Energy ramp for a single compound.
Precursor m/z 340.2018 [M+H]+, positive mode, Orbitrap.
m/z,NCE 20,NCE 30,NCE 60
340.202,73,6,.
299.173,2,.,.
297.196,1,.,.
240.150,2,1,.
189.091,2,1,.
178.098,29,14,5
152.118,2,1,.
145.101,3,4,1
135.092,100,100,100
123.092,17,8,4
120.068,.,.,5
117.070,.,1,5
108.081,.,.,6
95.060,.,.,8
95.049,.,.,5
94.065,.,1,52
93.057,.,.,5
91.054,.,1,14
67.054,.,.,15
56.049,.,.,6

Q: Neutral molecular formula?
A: C20H25N3O2
Q: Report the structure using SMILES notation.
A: Cn1nc(C2CC2)cc1CNC(=O)C1CCCOC1c1ccccc1
